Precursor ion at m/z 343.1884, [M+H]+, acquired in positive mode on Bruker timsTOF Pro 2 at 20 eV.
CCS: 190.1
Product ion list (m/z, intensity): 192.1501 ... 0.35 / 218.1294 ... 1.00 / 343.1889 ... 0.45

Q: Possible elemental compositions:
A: C22H27FS (-1.8 ppm), C17H22N6O2 (+2.0 ppm), C10H27N6O5P (+9.0 ppm), C14H23F5N4 (-9.2 ppm); 47 CHNOPSFCl formulas within 10 ppm
Q: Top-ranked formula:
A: C17H22N6O2
Q: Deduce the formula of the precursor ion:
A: C17H23N6O2+
Q: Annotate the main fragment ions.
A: 218.1294 C12H16N3O+, 192.1501 C11H18N3+
Q: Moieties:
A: methoxy; urea; pyridine; piperidine; pyrimidine
Q: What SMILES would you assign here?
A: COc1cc(NC(=O)NCC2CCN(c3ccncc3)CC2)ncn1
